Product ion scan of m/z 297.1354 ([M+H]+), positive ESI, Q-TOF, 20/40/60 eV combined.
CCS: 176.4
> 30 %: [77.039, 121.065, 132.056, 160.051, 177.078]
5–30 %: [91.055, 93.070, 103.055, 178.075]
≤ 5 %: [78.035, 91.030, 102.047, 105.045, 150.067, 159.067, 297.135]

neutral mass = 296.1273
precursor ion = C16H17N4O2+
fragments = 177.078 C8H9N4O+, 160.051 C8H6N3O+, 132.056 C7H6N3+, 121.065 C8H9O+, 103.055 C8H7+, 93.070 C7H9+, 91.055 C7H7+, 77.039 C6H5+
diagnostic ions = 91.055 = benzyl/tropylium, 77.039 = phenyl
formula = C16H16N4O2
rdbe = 11
groups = amide; phenol; benzene ring; pyridine; imidazole
smiles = CC(NC(=O)c1ccnc2c1ncn2C)c1cccc(O)c1
